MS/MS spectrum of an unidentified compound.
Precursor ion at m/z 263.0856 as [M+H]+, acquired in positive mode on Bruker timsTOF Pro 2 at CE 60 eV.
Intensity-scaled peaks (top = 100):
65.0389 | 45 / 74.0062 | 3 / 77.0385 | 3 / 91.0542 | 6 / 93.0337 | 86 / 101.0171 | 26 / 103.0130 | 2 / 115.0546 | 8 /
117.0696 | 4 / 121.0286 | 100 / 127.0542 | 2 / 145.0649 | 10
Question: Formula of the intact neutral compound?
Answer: C13H14N2O2S
Question: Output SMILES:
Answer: CC(C)Oc1ccccc1C(=O)Nc1nccs1
